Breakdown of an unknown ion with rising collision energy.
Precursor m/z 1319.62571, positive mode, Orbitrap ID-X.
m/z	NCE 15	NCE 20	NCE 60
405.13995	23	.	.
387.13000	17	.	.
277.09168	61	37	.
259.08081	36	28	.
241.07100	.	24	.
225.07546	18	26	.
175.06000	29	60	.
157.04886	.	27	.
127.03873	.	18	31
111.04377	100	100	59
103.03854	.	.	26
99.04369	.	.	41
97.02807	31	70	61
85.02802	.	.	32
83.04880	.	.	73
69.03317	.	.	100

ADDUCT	[M+H]+
FRAGMENTS	175.06000 C7H11O5+, 157.04886 C7H9O4+, 127.03873 C6H7O3+, 103.03854 C4H7O3+, 99.04369 C5H7O2+, 97.02807 C5H5O2+, 85.02802 C4H5O2+, 69.03317 C4H5O+
FORMULA	C63H98O29
SMILES	CC1OC2OC3C(OCC(O)C3O)OC(=O)C34CCC(C)(C)CC3C3=CCC5C6(C)CC(O)C(OC7OC(CO)C(O)C(O)C7OC7OCC(OC(=O)CC(C)(O)CC(=O)OC1C(OC1OCC(O)C(O)C1O)C2O)C(O)C7O)C(C)(CO)C6CCC5(C)C3(C)CC4
NAME	Tubeimoside I
